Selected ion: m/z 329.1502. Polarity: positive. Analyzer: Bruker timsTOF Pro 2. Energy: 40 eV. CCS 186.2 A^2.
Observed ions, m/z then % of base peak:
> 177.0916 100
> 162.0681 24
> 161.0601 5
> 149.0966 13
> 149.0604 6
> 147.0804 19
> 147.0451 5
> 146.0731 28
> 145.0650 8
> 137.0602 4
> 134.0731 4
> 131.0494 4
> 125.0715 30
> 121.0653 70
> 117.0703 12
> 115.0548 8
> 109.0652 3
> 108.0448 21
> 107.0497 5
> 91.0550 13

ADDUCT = [M+H]+
FORMULA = C18H20N2O4
DIAGNOSTIC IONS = 91.0550 = benzyl/tropylium
SMILES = COc1ccc(OC)c(C2CC2C(=O)NCc2cc(=O)cc[nH]2)c1
